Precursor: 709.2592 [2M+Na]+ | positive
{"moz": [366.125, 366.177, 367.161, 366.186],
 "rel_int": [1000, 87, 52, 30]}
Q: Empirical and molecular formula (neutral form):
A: C18H21N3O2S
Q: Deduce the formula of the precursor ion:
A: C36H42N6NaO4S2+
Q: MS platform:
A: Bruker timsTOF Pro 2
Q: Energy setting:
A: 40 eV
Q: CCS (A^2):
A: 259.9
